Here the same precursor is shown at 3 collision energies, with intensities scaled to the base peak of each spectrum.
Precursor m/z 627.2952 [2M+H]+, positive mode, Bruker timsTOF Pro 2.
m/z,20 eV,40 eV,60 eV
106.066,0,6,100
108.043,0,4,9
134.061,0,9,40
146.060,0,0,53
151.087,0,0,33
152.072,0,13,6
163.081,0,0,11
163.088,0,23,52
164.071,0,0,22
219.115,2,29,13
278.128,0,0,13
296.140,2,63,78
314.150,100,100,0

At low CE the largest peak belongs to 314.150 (C17H20N3O3+); by high CE, 106.066 (C7H8N+) is largest.
FORMULA: C17H19N3O3
SMILES: Cc1cnc(C(=O)NC2CCOC2c2ccc(=O)[nH]c2)cc1C
